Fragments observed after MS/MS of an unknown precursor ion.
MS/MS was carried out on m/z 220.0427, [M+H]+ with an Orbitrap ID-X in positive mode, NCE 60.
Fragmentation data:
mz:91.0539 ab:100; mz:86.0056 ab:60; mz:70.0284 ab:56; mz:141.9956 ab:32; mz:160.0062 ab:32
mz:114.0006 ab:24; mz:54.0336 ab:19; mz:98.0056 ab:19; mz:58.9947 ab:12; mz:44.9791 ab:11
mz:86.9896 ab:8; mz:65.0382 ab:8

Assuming [M+H]+, what neutral mass results? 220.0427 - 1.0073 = 219.0354 Da.
For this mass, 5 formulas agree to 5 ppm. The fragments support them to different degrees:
C11H9NO2S +0.1 ppm, 92%
C6H10ClN5S +4.0 ppm, 34%
C6H12F3NS2 -4.1 ppm, 14%
m/z 91.0539 is explained by C11H9NO2S as C7H7+; no subformula of C6H10ClN5S matches it.
Selected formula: C11H9NO2S (error +0.1 ppm, RDBE 8).
Major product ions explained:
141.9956 C5H4NO2S+, loss of benzene (C6H6)
114.0006 C4H4NOS+, loss of C7H6O
98.0056 C4H4NS+, loss of C7H6O2
91.0539 C7H7+, loss of C4H3NO2S; benzyl/tropylium
86.0056 C3H4NS+, loss of C8H6O2
Substructure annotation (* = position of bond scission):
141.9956 *Cc1ncc(C(=O)O)s1
114.0006 *C(=O)c1cnc(*)s1
98.0056 *Cc1ncc(*)s1
91.0539 *Cc1ccccc1
Everything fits c1nc(Cc2ccccc2)sc1C(=O)O, a C11H9NO2S molecule.
